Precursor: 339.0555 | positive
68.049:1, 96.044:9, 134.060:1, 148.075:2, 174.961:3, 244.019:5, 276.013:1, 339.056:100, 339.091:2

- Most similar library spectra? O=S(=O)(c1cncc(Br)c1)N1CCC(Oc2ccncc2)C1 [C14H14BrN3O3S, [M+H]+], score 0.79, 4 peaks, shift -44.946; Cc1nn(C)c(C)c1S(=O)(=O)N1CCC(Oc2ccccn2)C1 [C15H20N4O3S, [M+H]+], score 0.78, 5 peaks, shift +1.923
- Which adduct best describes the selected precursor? [M+H]+
- Candidate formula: C15H15ClN2O3S
- Can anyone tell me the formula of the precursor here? C15H16ClN2O3S+
- Assign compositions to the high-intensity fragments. 244.019 C10H11ClNO2S+; 96.044 C5H6NO+
- Groups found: sulfonamide, benzene ring, pyridine, aryl chloride
- Compound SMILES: O=S(=O)(c1ccccc1Cl)N1CC(COc2cccnc2)C1
- Instrument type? Orbitrap ID-X
- Energy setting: 20% (normalized)
